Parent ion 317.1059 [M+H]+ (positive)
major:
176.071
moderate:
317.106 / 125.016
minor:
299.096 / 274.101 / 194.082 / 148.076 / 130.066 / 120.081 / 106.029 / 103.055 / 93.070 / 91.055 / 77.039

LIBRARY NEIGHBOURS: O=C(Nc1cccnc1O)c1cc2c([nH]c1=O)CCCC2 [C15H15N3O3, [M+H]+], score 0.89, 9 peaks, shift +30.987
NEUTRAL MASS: 316.0979
CANDIDATE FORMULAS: C10H17ClN8S (+0.3 ppm), C17H17ClN2O2 (+2.4 ppm), C10H19F2N2O5P (-4.2 ppm), C10H14ClFN8O (+7.3 ppm), C18H20OS2 (+9.7 ppm); 60 CHNOPSFCl formulas within 10 ppm
FORMULA: C17H17ClN2O2
PRECURSOR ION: C17H18ClN2O2+
FRAGMENTS: 176.071 C10H10NO2+, 148.076 C9H10NO+, 125.016 C7H6Cl+, 120.081 C8H10N+, 93.070 C7H9+
DIAGNOSTIC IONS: 125.016 = chlorobenzyl
NAME: N-[(3-chlorophenyl)methyl]-2-oxo-1,2,5,6,7,8-hexahydroquinoline-3-carboxamide
SMILES: O=C(NCc1cccc(Cl)c1)c1cc2c([nH]c1=O)CCCC2
INSTRUMENT: Bruker timsTOF Pro 2
COLLISION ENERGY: stepped 20/40/60 eV
CCS: 178.5
